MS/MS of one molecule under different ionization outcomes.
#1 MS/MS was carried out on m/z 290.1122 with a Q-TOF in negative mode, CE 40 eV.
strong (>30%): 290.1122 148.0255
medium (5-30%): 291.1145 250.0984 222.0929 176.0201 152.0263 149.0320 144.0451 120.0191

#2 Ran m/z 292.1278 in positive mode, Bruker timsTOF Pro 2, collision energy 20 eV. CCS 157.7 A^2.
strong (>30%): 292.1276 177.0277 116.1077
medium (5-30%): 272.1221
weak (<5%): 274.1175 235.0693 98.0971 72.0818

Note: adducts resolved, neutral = 291.1195 from 290.1122 as [M-H]-; 291.1205 from 292.1278 as [M+H]+.
- Formula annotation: C12H16F3N3O2
- For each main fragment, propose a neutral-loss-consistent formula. from the [M+H]+ precursor, 274.1175 C12H15F3N3O+, 272.1221 C12H16F2N3O2+, 177.0277 C6H4F3N2O+, 116.1077 C6H14NO+, 98.0971 C6H12N+
- Top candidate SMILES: Cc1[nH]nc(C(F)(F)F)c1C(=O)N1CCCOC(C)C1
